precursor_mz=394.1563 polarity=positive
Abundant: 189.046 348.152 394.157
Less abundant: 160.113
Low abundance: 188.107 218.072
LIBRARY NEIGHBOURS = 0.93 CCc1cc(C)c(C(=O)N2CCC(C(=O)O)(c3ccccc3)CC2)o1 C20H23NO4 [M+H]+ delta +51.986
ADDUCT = [M+H]+
NEUTRAL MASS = 393.1489
CANDIDATE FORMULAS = C22H20FN3O3 (+0.4 ppm), C13H25FN7O2PS (-5.6 ppm), C14H31Cl2FN3O2P (-6.3 ppm), C21H28ClNO2S (-9.9 ppm); 121 CHNOPSFCl formulas within 10 ppm
FORMULA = C22H20FN3O3
PRECURSOR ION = C22H21FN3O3+
NEUTRAL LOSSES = CH2O2 (formic acid (or H2O + CO)) to 348.152
SMILES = O=C(c1ccc(-n2cccn2)c(F)c1)N1CCC(C(=O)O)(c2ccccc2)CC1
INSTRUMENT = Bruker timsTOF Pro 2
COLLISION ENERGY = 20 eV
CCS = 197.6
